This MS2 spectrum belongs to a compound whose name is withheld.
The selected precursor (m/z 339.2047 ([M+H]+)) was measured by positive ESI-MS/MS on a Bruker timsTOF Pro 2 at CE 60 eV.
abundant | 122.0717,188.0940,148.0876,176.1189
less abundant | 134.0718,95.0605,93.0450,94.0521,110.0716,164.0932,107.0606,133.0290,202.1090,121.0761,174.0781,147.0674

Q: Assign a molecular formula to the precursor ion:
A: C17H23N8+
Q: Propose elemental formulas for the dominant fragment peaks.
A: 188.0940 C9H10N5+; 176.1189 C10H14N3+; 148.0876 C8H10N3+; 134.0718 C7H8N3+; 122.0717 C6H8N3+
Q: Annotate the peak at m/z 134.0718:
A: C7H8N3+
Q: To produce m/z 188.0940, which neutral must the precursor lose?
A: C8H13N3
Q: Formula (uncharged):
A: C17H22N8
Q: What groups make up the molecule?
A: aniline nitrogen, piperidine, pyrazole, pyrimidine
Q: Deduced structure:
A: Cc1ccc(N2CCCC(N(C)c3ncnc4c3cnn4C)C2)nn1
